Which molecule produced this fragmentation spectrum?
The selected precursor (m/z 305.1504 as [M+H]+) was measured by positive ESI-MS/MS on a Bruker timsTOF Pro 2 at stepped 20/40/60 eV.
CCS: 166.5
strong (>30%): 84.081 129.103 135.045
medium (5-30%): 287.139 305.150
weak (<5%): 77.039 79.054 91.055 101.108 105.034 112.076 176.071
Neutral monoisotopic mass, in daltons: 304.1423. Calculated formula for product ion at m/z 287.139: C16H19N2O3+. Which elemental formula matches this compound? C16H20N2O4. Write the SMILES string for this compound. O=C(CCc1ccc2c(c1)OCO2)NC1CCCCNC1=O.
